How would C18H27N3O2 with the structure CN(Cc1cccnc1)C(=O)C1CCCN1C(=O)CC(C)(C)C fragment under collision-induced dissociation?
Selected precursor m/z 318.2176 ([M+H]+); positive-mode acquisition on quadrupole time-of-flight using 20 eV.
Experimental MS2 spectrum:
70.065 / 39 = C4H8N+ | 168.139 / 82 = C10H18NO+ | 196.134 / 100 = C11H18NO2+ | 220.145 / 11 = C12H18N3O+ | 318.218 / 22 = C18H28N3O2+
Ion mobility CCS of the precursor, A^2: 176.2
